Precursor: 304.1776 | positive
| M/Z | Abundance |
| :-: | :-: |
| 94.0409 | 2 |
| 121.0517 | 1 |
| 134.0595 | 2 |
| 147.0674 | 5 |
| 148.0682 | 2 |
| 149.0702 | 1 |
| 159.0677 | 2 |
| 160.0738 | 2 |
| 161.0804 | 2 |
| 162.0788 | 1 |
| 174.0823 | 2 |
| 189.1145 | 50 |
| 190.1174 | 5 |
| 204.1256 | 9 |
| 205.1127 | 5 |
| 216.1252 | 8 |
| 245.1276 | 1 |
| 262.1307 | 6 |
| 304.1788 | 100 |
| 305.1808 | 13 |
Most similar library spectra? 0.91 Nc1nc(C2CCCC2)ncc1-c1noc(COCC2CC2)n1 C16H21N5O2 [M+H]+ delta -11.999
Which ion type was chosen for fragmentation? [M+H]+
Neutral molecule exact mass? 303.1695
Predicted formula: C15H21N5O2
Q: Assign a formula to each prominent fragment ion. 216.1252 C11H14N5+; 204.1256 C10H14N5+; 189.1145 C10H13N4+
The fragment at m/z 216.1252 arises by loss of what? C4H8O2
In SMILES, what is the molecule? CC(C)OCc1nc(-c2cnc(C3CCCC3)nc2N)no1
What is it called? 2-cyclopentyl-5-{5-[(propan-2-yloxy)methyl]-1,2,4-oxadiazol-3-yl}pyrimidin-4-amine
MS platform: Bruker timsTOF Pro 2
Energy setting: stepped 20/40/60 eV
Collision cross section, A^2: 180.4
